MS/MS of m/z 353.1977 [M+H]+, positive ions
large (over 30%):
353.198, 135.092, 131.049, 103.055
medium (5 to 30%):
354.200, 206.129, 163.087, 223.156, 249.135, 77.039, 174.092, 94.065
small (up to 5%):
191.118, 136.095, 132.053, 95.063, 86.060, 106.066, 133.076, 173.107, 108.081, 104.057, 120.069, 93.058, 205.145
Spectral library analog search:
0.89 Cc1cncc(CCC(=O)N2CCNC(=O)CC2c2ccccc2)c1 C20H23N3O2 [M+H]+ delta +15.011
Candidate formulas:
C20H24N4O2 (+1.4 ppm), C18H29N2O3P (-3.3 ppm), C16H30ClFN2O3 (-7.0 ppm); 40 CHNOPSFCl formulas within 10 ppm
State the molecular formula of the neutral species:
C20H24N4O2
What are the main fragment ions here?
206.129 C11H16N3O+, 163.087 C9H11N2O+, 135.092 C8H11N2+, 131.049 C9H7O+, 103.055 C8H7+
Translate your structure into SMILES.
Cn1ncc2c1CC(C(=O)N1CCNC(=O)CC1c1ccccc1)CC2
Which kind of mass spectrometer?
Bruker timsTOF Pro 2
Energy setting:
20/40/60 eV combined
Collision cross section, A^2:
185.1
